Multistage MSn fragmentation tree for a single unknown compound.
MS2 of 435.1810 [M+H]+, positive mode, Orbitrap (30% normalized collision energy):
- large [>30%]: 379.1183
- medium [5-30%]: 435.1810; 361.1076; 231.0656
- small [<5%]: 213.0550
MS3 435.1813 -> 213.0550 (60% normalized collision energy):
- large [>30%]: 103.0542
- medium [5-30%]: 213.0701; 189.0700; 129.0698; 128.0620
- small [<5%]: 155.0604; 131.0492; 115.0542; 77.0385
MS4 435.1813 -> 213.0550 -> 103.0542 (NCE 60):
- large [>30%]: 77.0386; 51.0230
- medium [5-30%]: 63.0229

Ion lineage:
C26H27O6+ -(C13H18O3)-> C13H9O3+
Write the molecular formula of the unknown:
C26H26O6
Q: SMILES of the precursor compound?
COc1cc(O)ccc1-c1coc2c(CC=C(C)C)c3c(c(O)c2c1=O)C=CC(C)(C)O3
